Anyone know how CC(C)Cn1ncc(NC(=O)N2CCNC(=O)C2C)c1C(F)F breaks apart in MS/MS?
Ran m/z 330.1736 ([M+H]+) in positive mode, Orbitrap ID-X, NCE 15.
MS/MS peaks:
87.091,7 C4H11N2+ | 98.060,8 C5H8NO+ | 113.071,21 C5H9N2O+ | 115.086,2 C5H11N2O+ | 141.065,3 C6H9N2O2+ | 262.166,4 C13H20N5O+ | 290.161,100 C14H20N5O2+ | 302.178,2 C13H22F2N5O+
310.167,21 C14H21FN5O2+ | 330.173,6 C14H22F2N5O2+
